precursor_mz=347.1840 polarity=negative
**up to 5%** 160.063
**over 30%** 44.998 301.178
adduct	[M+HCOO]-
formula	C15H22N6O
fragments	301.178 C15H21N6O-
smiles	CCC(CC)C(=O)NCCNc1ccc(-n2cccn2)nn1
name	2-ethyl-N-(2-{[6-(1H-pyrazol-1-yl)-3-pyridazinyl]amino}ethyl)butanamide
instrument	Orbitrap ID-X
collision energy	20% (normalized)
